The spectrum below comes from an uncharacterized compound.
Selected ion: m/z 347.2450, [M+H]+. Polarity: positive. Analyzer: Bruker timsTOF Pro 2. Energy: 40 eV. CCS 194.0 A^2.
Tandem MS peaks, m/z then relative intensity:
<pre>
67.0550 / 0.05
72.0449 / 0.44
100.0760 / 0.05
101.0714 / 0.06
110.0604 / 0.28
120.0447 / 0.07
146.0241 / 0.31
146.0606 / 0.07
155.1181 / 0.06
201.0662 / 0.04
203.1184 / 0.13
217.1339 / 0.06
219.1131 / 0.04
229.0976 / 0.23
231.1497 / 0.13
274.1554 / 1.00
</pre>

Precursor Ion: C19H31N4O2+
Fragments: 274.1554 C15H20N3O2+; 231.1497 C14H19N2O+; 229.0976 C13H13N2O2+; 203.1184 C12H15N2O+; 146.0606 C9H8NO+; 120.0447 C7H6NO+; 110.0604 C6H8NO+; 72.0449 C3H6NO+
Neutral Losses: C4H11N (diethylamine) to 274.1554
Formula: C19H30N4O2
Groups: amide, aniline nitrogen, urea, benzene ring, piperidine
Smiles: CCN(CC)C(=O)c1ccc(NC2CCN(C(=O)N(C)C)CC2)cc1
